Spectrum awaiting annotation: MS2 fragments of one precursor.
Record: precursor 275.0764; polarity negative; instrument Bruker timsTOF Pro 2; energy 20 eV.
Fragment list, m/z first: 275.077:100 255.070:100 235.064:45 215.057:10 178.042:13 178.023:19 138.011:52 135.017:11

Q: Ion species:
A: [M-H]-
Q: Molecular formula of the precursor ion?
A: C10H10F3N4O2-
Q: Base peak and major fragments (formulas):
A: 255.070 C10H9F2N4O2-; 235.064 C10H8FN4O2-; 138.011 C5HFN3O-
Q: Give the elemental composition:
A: C10H11F3N4O2
Q: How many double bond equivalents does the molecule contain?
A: 6
Q: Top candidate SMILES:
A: CN1CC(NC(=O)c2nc[nH]c2C(F)(F)F)CC1=O
